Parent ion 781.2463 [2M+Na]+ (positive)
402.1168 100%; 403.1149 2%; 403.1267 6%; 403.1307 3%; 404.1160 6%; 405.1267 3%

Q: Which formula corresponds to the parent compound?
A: C19H17N5O4
Q: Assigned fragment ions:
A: 402.1168 C19H17N5NaO4+
Q: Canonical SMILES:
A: O=C(O)CNC(=O)c1ccc(NC(=O)c2cn(Cc3ccccc3)nn2)cc1
Q: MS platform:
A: Bruker timsTOF Pro 2
Q: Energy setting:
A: 40 eV
Q: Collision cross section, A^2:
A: 286.3
